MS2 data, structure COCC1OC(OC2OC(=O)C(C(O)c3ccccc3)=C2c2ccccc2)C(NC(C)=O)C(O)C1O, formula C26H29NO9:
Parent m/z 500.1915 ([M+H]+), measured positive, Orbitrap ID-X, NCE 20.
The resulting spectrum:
strong (>30%): 200.0921 218.1029
medium (5-30%): 126.0551 141.0549 182.0817 249.0915
weak (<5%): 140.0709 158.0815 219.0811 221.0967 265.0863
